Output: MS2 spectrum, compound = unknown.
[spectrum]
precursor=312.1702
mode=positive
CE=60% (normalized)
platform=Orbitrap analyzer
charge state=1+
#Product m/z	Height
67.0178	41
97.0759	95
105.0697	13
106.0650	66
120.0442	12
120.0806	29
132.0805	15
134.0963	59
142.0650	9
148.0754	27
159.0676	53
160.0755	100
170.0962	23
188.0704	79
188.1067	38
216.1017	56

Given [M+H]+, one obtains M = 312.1702 - 1.0073 = 311.1629 Da.
Exam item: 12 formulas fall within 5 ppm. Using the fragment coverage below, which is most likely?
C8H19F2N9O2 -0.2 ppm, 83%
C18H21N3O2 -1.5 ppm, 100%
C9H23FN7O2P -1.8 ppm, 69%
C11H18FN9O +3.5 ppm, 81%
C11H21N9S -3.7 ppm, 40%
Assigned: C18H21N3O2; ppm error -1.5; rings + double bonds 10.
Identify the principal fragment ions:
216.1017 C13H14NO2+, loss of C5H8N2
188.1067 C12H14NO+, loss of C6H8N2O
188.0704 C11H10NO2+, loss of C7H12N2
160.0755 C10H10NO+, loss of C8H12N2O
159.0676 C10H9NO+, loss of C8H13N2O
134.0963 C9H12N+, loss of C9H10N2O2
106.0650 C7H8N+, loss of C11H14N2O2
97.0759 C5H9N2+, loss of C13H13NO2
67.0178 C4H3O+, loss of C14H19N3O
Observed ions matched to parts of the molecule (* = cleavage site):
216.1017 *CC1CC(=O)N(c2ccc(CC)cc2)C1=O
160.0755 *CC(=O)N(*)c1ccc(CC)cc1
159.0676 *CC(=O)N(*)c1ccc(CC)cc1
97.0759 *n1nc(C)cc1C
This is 3-[(3,5-dimethylpyrazol-1-yl)methyl]-1-(4-ethylphenyl)pyrrolidine-2,5-dione (C18H21N3O2): CCc1ccc(N2C(=O)CC(Cn3nc(C)cc3C)C2=O)cc1
